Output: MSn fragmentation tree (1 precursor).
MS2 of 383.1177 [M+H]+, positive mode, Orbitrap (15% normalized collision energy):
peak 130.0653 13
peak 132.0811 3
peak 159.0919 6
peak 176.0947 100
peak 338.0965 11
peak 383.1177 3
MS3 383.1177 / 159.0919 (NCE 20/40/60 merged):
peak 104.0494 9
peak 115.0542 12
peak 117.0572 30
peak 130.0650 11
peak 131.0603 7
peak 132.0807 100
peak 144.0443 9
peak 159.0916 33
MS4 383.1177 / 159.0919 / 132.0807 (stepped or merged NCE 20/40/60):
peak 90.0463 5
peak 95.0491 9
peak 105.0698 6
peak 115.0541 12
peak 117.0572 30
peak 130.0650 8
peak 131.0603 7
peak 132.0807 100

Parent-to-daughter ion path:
C19H19N4O3S+, minus C9H8N2O3S gives C10H11N2+, minus CHN gives C9H10N+
{"formula": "C19H18N4O3S", "smiles": "NC(=O)C1CCN(S(=O)(=O)c2cnn(-c3ccccc3)c2)c2ccccc21"}
